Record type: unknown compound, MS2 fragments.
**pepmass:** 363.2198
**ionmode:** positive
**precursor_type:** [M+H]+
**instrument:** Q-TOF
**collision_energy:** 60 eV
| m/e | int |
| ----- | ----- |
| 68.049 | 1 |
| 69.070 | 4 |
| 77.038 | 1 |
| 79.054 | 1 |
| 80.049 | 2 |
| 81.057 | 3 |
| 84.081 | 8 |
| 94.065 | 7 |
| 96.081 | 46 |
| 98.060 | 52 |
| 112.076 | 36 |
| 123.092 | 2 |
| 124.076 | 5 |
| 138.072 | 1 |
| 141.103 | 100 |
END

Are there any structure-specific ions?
84.081 = tetrahydropyridinium (piperidine type)
Based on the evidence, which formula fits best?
C19H27FN4O2
From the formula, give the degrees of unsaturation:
8
Elucidated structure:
NC(=O)C1CCN(CCC(=O)N2CCN(c3ccc(F)cc3)CC2)CC1
